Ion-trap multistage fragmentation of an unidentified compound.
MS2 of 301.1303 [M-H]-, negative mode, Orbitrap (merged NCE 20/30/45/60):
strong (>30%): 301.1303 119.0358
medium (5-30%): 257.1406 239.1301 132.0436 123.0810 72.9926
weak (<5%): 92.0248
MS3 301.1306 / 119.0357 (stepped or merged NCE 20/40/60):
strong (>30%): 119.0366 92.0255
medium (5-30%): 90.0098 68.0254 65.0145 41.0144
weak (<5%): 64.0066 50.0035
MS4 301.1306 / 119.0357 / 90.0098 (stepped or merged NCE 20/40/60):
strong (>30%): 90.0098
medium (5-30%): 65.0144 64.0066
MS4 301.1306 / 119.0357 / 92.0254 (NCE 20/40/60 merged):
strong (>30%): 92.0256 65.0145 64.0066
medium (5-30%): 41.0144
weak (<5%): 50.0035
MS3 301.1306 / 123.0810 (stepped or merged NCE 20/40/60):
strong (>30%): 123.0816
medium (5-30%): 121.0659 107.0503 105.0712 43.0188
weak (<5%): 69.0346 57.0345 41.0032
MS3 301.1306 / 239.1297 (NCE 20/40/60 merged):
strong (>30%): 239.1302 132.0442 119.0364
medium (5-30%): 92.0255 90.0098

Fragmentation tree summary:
C15H17N4O3-, minus C10H14O3 gives C5H3N4-, minus CH3N gives C4N3-
C15H17N4O3-, minus C10H14O3 gives C5H3N4-, minus CHN gives C4H2N3-
C15H17N4O3-, minus C7H6N4O2 gives C8H11O-
C15H17N4O3-, minus CH2O3 gives C14H15N4-
Identify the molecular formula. C15H18N4O3
Putative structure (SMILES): N#Cc1cncnc1N1CCC(C2CCC(C(=O)O)O2)CC1
